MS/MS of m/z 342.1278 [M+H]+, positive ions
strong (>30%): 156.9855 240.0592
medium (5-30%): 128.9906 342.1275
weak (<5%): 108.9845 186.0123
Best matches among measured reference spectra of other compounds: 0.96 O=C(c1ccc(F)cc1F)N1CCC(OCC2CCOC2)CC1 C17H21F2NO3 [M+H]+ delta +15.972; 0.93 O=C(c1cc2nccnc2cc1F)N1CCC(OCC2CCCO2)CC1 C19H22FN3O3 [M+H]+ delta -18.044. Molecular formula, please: C17H21ClFNO3. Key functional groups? amide; benzene ring; piperidine; aryl fluoride; aryl chloride. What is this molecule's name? 1-(2-chloro-6-fluorobenzoyl)-4-[(oxolan-2-yl)methoxy]piperidine. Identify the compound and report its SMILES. O=C(c1c(F)cccc1Cl)N1CCC(OCC2CCCO2)CC1. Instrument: Bruker timsTOF Pro 2. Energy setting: stepped 20/40/60 eV. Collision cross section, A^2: 170.0.
